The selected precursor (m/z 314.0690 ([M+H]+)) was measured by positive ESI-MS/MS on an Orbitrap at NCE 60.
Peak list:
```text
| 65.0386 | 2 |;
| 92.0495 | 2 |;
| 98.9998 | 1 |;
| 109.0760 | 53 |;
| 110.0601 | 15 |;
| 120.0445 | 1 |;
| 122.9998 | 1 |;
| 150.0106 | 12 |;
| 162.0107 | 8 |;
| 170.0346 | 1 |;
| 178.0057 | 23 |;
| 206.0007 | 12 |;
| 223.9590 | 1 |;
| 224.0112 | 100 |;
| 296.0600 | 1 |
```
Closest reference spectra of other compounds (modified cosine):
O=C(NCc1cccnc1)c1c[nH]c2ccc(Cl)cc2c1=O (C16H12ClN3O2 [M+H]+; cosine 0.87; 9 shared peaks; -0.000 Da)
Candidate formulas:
C11H17F2NO3S2 (-0.2 ppm), C16H12ClN3O2 (-0.3 ppm), C9H17ClF4NO2P (-1.4 ppm), C10H13F2NO8 (+2.6 ppm), C10H12F4N3O2P (+4.5 ppm); 28 CHNOPSFCl formulas within 5 ppm
MolecularFormula:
C16H12ClN3O2
What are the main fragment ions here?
206.0007 C10H5ClNO2+, 178.0057 C9H5ClNO+, 162.0107 C9H5ClN+, 150.0106 C8H5ClN+, 109.0760 C6H9N2+
Structure, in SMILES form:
Cc1cccnc1NC(=O)c1c[nH]c2c(Cl)cccc2c1=O
Putative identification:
8-chloro-4-hydroxy-N-(3-methylpyridin-2-yl)quinoline-3-carboxamide
